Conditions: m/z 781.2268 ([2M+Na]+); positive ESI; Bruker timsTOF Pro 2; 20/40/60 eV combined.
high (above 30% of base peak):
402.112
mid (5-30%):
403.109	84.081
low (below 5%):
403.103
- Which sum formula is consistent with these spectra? C17H21N3O5S
- Predicted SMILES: Cn1cc(C2CN(S(=O)(=O)c3cccc4c3OCCO4)CC2CO)cn1
- Exam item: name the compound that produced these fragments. [(3S,4R)-1-(2,3-dihydro-1,4-benzodioxine-5-sulfonyl)-4-(1-methyl-1H-pyrazol-4-yl)pyrrolidin-3-yl]methanol
